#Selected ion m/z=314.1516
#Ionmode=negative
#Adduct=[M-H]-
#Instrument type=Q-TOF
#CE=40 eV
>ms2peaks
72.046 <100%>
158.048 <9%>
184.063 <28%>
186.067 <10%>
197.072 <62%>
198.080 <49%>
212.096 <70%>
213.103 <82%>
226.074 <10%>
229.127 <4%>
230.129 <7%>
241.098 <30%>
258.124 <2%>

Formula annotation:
C17H21N3O3
Structure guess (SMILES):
CCCC(NC(=O)CC)c1nc(-c2ccc3c(c2)OCO3)c[nH]1
Identify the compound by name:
N-{1-[4-(1,3-dioxaindan-5-yl)-1H-imidazol-2-yl]butyl}propanamide
